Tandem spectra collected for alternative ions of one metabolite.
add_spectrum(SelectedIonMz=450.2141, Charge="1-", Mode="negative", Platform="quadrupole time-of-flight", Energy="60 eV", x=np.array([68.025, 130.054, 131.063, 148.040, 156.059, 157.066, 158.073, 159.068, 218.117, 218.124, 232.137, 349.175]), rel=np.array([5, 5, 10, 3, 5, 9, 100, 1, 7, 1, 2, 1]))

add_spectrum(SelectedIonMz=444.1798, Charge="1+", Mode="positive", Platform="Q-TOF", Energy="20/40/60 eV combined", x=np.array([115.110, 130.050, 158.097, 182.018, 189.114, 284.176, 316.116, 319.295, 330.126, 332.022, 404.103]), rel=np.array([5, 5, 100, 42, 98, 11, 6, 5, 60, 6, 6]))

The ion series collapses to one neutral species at 405.2159 from 450.2141 as [M+HCOO]-, 405.2166 from 444.1798 as [M+K]+.
{"formula": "C23H27N5O2", "fragments": "from the [M+HCOO]- precursor, 218.117 C13H16NO2-; 158.073 C9H8N3-; 157.066 C11H9O-; 131.063 C8H7N2-; 68.025 C2H2N3-", "smiles": "Cc1cc(CNc2ccc(C(=O)N3CC(C)OC(C)C3)cc2)ccc1-n1cncn1"}
